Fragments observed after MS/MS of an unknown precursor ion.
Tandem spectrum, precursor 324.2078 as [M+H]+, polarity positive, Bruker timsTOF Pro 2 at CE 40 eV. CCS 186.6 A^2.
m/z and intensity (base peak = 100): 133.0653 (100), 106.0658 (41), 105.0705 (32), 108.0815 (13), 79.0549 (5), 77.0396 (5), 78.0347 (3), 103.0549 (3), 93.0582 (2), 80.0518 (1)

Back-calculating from [M+H]+, 324.2078 - 1.0073 yields a neutral mass of 323.2005 Da.
16 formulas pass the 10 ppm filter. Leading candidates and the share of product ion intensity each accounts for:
C17H26FN3O2 -1.2 ppm, 97%
C20H25N3O +2.4 ppm, 97%
C18H30NO2P -2.8 ppm, 99%
C19H30ClNO -3.3 ppm, 97%
C17H29N3OS -8.1 ppm, 97%
Result: C20H25N3O (+2.4 ppm, RDBE 10). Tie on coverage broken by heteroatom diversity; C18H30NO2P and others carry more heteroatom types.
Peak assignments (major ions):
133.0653 C9H9O+, loss of C11H17N3
108.0815 C7H10N+, loss of C13H16N2O
106.0658 C7H8N+, loss of C13H18N2O
105.0705 C8H9+, loss of C12H17N3O
79.0549 C6H7+, loss of C14H19N3O
Conclusion: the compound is Cc1ccc(C(=O)N2CCN(C(C)c3cccnc3)CC2)cc1C, formula C20H25N3O.
